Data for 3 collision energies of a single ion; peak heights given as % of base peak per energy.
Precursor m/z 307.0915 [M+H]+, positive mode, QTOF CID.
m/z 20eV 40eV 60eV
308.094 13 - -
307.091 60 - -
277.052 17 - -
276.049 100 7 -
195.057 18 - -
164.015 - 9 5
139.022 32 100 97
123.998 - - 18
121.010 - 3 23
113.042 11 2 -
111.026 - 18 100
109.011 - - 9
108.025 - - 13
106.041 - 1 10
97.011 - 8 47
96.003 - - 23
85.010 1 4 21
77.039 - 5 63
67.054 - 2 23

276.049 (C14H11FNO2S+) rules the low-energy spectrum, and 111.026 (C6H7S+) rules the high-energy one.
Which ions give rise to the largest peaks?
276.049 C14H11FNO2S+, 195.057 C9H8FN2O2+, 123.998 C6H4OS+, 121.010 C7H5S+, 113.042 C6H9S+, 111.026 C6H7S+, 108.025 C6H3FN+, 97.011 C5H5S+
Formula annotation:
C15H15FN2O2S
Elucidated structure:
CCc1ccsc1C(=O)Nc1ccc(F)c(C(=O)NC)c1
